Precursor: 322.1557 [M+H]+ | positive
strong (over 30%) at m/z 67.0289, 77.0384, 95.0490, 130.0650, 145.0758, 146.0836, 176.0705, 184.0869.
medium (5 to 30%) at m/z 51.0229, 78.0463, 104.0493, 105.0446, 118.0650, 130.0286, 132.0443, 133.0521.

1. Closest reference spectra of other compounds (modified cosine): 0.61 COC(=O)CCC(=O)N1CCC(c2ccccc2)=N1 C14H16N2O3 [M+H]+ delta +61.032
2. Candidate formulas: C10H21FN7O2P (+1.8 ppm), C19H19N3O2 (+2.2 ppm), C17H24NO3P (-3.0 ppm), C18H24ClNO2 (-3.5 ppm), C16H23ClF3N (+4.1 ppm); 20 CHNOPSFCl formulas within 5 ppm
3. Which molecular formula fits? C19H19N3O2
4. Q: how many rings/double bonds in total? 12
5. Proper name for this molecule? (3,4-dimethoxyphenyl)(3-phenyl-4,5-dihydro-1H-pyrazol-1-yl)acetonitrile
6. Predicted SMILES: COc1ccc(C(C#N)N2CCC(c3ccccc3)=N2)cc1OC
7. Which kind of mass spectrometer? Orbitrap ID-X, MSn scans merged into one pseudo-MS2
8. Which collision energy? NCE 15/20/40/60 merged
